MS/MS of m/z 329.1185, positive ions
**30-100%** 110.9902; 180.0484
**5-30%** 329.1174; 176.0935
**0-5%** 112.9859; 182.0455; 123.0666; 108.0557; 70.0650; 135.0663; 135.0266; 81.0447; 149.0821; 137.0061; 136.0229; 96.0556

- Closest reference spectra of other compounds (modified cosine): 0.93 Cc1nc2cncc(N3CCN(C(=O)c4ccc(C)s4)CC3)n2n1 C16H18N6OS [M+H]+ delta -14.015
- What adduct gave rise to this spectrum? [M+H]+
- Which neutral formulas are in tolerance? C15H16N6OS (+1.8 ppm), C20H18F2S (+4.6 ppm), C9H21ClN6O3S (+8.5 ppm); 66 CHNOPSFCl formulas within 10 ppm
- Assigned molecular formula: C15H16N6OS
- Anyone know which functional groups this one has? amide, piperazine, thiophene
- Resolved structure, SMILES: Cc1nc2cncc(N3CCN(C(=O)c4cccs4)CC3)n2n1
- Which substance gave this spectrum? 1-{2-methyl-[1,2,4]triazolo[1,5-a]pyrazin-5-yl}-4-(thiophene-2-carbonyl)piperazine
- Instrument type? Bruker timsTOF Pro 2
- Which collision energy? 40 eV
- CCS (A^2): 176.1
